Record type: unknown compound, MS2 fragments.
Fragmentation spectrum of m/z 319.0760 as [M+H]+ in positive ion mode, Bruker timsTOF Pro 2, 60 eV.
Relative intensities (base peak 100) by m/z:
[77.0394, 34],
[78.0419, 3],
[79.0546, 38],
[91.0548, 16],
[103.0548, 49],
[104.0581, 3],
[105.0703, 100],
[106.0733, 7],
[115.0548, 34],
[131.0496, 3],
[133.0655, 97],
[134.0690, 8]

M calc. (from [M+H]+): 319.0760 - 1.0073 = 318.0687 Da
Mass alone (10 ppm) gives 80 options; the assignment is C15H14N2O4S, error +4.1 ppm, RDBE 10.
Main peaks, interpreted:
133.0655 C9H9O+, loss of C6H6N2O3S
131.0496 C9H7O+, loss of C6H8N2O3S
115.0548 C9H7+, loss of C6H8N2O4S
105.0703 C8H9+, loss of C7H6N2O4S
103.0548 C8H7+, loss of C7H8N2O4S
91.0548 C7H7+, loss of C8H8N2O4S; benzyl/tropylium
79.0546 C6H7+, loss of C9H8N2O4S
77.0394 C6H5+, loss of C9H10N2O4S; phenyl
Annotation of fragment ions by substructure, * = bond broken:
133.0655 *C1OCCc2ccccc21
131.0496 *C1OCCc2ccccc21
105.0703 *CCc1ccccc1*
103.0548 *CCc1ccccc1*
Compound: C1COC(C(=O)NCc2nc(C(=O)O)cs2)c2ccccc21; Formula: C15H14N2O4S
